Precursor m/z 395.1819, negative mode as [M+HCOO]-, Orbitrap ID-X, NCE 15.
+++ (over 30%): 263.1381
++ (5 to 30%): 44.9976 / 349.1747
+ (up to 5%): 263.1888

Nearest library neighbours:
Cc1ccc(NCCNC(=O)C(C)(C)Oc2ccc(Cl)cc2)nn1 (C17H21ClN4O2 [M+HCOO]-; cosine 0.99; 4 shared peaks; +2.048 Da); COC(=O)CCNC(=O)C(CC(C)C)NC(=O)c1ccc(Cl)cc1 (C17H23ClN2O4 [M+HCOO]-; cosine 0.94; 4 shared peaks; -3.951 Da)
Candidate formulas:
C18H26N2O5 (-1.4 ppm), C11H23FN8O4 (+3.0 ppm), C19H30N2S2 (-3.8 ppm), C15H27FN2O6 (-4.6 ppm); 19 CHNOPSFCl formulas within 5 ppm
Which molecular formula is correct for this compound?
C18H26N2O5
What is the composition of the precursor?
C19H27N2O7-
What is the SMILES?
COC(=O)CCNC(=O)C(CC(C)C)NC(=O)c1ccc(OC)cc1
